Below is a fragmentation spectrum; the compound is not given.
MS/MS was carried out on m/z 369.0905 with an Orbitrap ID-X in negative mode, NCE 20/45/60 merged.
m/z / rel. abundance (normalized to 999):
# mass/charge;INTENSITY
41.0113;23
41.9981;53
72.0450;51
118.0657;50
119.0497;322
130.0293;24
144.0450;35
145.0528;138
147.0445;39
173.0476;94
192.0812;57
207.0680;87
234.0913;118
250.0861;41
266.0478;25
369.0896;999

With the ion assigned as [M-H]-, the free molecule has mass 369.0905 + 1.0073 = 370.0978.
Formula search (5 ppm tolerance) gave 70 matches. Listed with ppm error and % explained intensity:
C13H19N6O3PS +0.2 ppm, 96%
C14H19ClN6O2S -0.3 ppm, 84%
C12H12F6N6O +0.3 ppm, 83%
C12H15FN8O3S +1.6 ppm, 96%
C19H18N2O4S -2.6 ppm, 98%
Most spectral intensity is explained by C19H18N2O4S; it sits at -2.6 ppm with RDBE 12.
Explaining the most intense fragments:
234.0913 C16H12NO-, loss of C3H5NO3S
192.0812 C14H10N-, loss of C5H7NO4S
145.0528 C9H7NO-, loss of C10H10NO3S
144.0450 C9H6NO-, loss of C10H11NO3S
118.0657 C8H8N-, loss of C11H9NO4S
72.0450 C3H6NO-, loss of C16H11NO3S
41.9981 CNO-, loss of C18H17NO3S; cyanate
Substructures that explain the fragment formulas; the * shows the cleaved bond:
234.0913 *c1ccc(-c2c(-c3ccccc3)noc2C)cc1
145.0528 *c1onc(-c2ccccc2)c1*
144.0450 *c1onc(-c2ccccc2)c1*
72.0450 *NC(=O)CC
We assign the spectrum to Parecoxib, formula C19H18N2O4S, SMILES CCC(=O)NS(=O)(=O)c1ccc(-c2c(-c3ccccc3)noc2C)cc1.
What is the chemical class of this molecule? Benzenesulfonamides
